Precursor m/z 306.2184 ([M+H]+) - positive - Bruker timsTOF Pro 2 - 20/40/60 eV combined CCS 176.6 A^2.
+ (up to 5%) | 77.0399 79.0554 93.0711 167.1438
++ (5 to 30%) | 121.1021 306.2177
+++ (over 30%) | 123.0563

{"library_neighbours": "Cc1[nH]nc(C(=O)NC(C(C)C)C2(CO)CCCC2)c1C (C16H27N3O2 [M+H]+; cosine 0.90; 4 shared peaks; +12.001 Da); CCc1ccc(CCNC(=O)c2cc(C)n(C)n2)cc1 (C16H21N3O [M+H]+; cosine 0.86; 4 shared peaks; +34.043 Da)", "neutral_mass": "305.2103", "formula": "C17H27N3O2", "fragments": "123.0563 C6H7N2O+; 121.1021 C9H13+; 93.0711 C7H9+; 79.0554 C6H7+", "groups": "amide; pyrazole", "smiles": "CCOC1CC(NC(=O)c2cnn(C)c2C)C12CCCCC2"}
